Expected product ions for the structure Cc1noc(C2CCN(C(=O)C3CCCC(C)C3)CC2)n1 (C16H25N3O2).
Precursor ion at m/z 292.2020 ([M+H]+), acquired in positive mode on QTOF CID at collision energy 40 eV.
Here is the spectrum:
82.0652 = 3
84.0809 = 18
94.0656 = 4
97.1015 = 67
112.0756 = 24
151.1107 = 5
166.0977 = 4
168.1136 = 100
CCS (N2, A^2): 174.6
